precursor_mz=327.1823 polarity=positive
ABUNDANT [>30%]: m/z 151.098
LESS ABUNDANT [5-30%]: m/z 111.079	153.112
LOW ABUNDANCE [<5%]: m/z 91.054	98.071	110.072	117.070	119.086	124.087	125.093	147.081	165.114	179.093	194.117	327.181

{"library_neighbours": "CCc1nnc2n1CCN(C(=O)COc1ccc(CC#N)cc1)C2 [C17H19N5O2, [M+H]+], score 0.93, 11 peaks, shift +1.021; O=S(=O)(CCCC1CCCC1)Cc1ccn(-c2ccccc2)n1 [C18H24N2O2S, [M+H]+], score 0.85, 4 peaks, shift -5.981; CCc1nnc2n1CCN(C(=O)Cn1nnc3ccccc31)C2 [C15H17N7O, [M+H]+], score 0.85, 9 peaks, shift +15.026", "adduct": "[M+H]+", "formula": "C18H22N4O2", "fragments": "153.112 C7H13N4+, 151.098 C7H11N4+, 147.081 C10H11O+, 124.087 C6H10N3+, 110.072 C5H8N3+", "smiles": "C1Cc2ccc(OCC(=O)N3CCn4c(CC)nnc4C3)cc2C1", "name": "2-(2,3-dihydro-1H-inden-5-yloxy)-1-{3-ethyl-5H,6H,7H,8H-[1,2,4]triazolo[4,3-a]pyrazin-7-yl}ethan-1-one", "instrument": "Bruker timsTOF Pro 2", "collision_energy": "40 eV", "ccs": "172.1"}
